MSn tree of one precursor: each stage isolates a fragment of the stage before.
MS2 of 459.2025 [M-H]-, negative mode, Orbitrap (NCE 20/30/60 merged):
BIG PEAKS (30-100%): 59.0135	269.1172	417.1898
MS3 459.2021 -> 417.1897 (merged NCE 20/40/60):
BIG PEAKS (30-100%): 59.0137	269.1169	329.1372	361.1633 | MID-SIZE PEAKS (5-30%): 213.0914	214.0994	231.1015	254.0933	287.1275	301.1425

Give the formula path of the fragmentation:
C25H31O8- -(C2H2O)-> C23H29O7-
{"formula": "C25H32O8", "class": "Prenol lipids / Diterpenoids", "smiles": "COC(=O)C1(C)CCC(OC(C)=O)C2(C)c3c(O)cc(C(C)C)cc3C(=O)C(OC(C)=O)C12"}
